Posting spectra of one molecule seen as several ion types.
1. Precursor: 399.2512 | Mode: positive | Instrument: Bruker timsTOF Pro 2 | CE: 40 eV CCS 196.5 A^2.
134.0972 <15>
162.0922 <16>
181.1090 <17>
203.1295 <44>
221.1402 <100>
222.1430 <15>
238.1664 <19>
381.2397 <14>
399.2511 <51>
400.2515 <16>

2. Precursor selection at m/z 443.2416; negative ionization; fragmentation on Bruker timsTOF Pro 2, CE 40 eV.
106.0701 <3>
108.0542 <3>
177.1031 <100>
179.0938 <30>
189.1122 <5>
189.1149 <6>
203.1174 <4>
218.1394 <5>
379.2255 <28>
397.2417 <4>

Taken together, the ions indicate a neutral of 398.2439 from 399.2512 as [M+H]+, 398.2434 from 443.2416 as [M+HCOO]-.
1. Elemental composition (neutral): C21H30N6O2
2. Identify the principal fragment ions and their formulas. from the [M+H]+ precursor, 238.1664 C11H20N5O+, 221.1402 C11H17N4O+, 203.1295 C11H15N4+, 181.1090 C8H13N4O+, 162.0922 C10H12NO+
3. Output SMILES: Cc1cc(CCC(=O)NCC2CC(O)CN2c2cc(N(C)C)ncn2)cc(C)n1
